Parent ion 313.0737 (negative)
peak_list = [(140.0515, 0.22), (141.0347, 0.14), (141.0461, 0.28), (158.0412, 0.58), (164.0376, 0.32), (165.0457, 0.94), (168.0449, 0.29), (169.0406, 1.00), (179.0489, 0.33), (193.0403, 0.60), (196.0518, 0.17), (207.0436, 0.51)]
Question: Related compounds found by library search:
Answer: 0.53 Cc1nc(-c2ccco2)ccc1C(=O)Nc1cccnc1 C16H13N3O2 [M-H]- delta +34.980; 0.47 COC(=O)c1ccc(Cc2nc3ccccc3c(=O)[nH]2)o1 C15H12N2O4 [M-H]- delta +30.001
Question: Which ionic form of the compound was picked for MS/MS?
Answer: [M-H]-
Question: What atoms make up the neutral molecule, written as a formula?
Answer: C15H11FN4O3
Question: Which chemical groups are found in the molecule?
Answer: benzene ring; pyrimidine; aryl fluoride
Question: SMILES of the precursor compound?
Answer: Cn1c(=O)[nH]c(=O)c2nc(C=Cc3ccccc3F)c(O)nc21
Question: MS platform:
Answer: Bruker timsTOF Pro 2
Question: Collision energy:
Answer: 60 eV
Question: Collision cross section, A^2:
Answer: 172.9
